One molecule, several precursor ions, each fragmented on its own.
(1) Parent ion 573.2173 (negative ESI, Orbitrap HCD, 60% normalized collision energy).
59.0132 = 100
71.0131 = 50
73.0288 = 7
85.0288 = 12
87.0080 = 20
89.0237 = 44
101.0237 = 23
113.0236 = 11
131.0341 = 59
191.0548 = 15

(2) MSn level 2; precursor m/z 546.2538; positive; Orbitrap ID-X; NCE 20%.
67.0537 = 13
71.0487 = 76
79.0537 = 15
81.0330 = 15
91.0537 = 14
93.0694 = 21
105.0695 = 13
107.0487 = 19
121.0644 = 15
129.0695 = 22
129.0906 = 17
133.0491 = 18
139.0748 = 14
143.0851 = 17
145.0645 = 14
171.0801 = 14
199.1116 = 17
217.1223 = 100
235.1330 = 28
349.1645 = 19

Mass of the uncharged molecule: 528.2191 from 573.2173 as [M+HCOO]-; 528.2200 from 546.2538 as [M+NH4]+.
State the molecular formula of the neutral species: C25H36O12
Fragmentation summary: from the [M+HCOO]- precursor, 131.0341 C5H7O4-; 101.0237 C4H5O3-; 89.0237 C3H5O3-; 71.0131 C3H3O2-; 59.0132 C2H3O2-
Structure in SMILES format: OC1C(OC2C(OC(CCO)CCC=CC#CC#CC=CCO)OC(CO)C(O)C2O)OCC(O)C1O
Identify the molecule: Coreoside b
